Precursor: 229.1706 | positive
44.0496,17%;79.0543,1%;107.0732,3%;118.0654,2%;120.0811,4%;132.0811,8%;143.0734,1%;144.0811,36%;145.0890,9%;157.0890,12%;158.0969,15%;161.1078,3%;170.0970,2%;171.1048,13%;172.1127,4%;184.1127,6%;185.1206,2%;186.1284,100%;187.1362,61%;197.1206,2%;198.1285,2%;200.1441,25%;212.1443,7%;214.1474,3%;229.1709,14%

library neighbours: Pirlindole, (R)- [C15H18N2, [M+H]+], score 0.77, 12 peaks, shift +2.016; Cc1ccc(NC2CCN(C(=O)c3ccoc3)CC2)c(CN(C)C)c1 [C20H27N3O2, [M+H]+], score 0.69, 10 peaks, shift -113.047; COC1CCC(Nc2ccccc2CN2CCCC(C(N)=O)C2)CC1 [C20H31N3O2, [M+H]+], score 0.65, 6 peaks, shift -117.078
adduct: [M+H]+
formula: C15H20N2
rdbe: 7
class: 1,4-benzodiazepines
smiles: c1cc2c3c(c1)C1CCCC1CN3CCNC2
name: Vabicaserin
instrument: Orbitrap ID-X
collision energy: NCE 45
